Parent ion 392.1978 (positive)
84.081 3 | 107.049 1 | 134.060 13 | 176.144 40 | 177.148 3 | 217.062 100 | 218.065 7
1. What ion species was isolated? [M+H]+
2. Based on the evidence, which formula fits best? C23H25N3O3
3. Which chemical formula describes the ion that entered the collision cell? C23H26N3O3+
4. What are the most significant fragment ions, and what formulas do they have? 217.062 C11H9N2O3+; 176.144 C12H18N+; 84.081 C5H10N+
5. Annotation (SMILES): COc1ccc(-n2cc(O)c(C(=O)N3CCC(c4ccccc4C)CC3)n2)cc1
6. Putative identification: 1-(4-methoxyphenyl)-3-[4-(2-methylphenyl)piperidine-1-carbonyl]-1H-pyrazol-4-ol
7. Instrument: Bruker timsTOF Pro 2
8. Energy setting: 40 eV
9. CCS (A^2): 205.1
